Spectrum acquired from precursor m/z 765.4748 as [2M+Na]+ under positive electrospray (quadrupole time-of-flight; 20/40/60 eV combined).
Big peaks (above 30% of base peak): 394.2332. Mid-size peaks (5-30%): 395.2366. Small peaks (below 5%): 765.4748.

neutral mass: 371.2434
formula: C19H29N7O
precursor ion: C38H58N14NaO2+
fragments: 394.2332 C19H29N7NaO+
